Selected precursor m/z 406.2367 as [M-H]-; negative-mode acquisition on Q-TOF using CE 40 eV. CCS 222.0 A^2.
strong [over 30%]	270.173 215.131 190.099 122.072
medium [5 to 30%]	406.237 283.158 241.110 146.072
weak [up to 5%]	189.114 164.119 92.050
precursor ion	C22H28N7O-
formula	C22H29N7O
rdbe	12
smiles	Cc1cc(C)nc(-n2cc(C(=O)Nc3cc(C4CCCCC4)[nH]n3)c(C(C)C)n2)n1
name	N-(5-cyclohexyl-1H-pyrazol-3-yl)-1-(4,6-dimethylpyrimidin-2-yl)-3-(propan-2-yl)-1H-pyrazole-4-carboxamide
